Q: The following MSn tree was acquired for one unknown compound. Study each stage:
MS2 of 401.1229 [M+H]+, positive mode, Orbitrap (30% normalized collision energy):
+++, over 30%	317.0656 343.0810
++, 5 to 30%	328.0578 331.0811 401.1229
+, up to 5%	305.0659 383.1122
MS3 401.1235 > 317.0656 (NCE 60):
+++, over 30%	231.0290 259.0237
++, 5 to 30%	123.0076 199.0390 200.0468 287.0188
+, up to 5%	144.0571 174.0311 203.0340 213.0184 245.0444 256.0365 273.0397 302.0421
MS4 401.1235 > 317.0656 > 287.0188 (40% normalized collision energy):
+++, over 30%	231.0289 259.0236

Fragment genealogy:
C21H21O8+ -(C5H8O)-> C16H13O7+ -(C2H6)-> C14H7O7+
formula	C21H20O8
smiles	COc1c2c(c(O)c3c(=O)c4c(OC)c(O)ccc4oc13)C1CCCC(C)(O2)O1
